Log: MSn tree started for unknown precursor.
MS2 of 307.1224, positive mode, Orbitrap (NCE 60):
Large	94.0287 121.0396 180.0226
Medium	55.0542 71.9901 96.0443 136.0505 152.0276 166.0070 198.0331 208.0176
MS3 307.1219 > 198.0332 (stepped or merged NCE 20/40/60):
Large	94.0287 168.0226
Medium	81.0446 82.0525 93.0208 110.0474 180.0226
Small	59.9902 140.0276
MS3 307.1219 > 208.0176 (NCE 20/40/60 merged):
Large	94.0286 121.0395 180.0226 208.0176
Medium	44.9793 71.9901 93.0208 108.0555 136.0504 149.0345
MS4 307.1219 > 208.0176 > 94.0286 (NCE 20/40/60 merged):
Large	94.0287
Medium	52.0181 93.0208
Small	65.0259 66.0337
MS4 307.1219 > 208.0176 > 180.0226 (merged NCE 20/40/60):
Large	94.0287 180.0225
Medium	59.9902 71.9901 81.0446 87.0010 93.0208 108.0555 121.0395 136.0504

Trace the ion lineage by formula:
C14H19N4O2S+ -(C6H13N)-> C8H6N3O2S+ -(CO)-> C7H6N3OS+
{"adduct": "[M+H]+", "formula": "C14H18N4O2S", "smiles": "NC(=O)CSc1nnc(-c2ccco2)n1C1CCCCC1"}
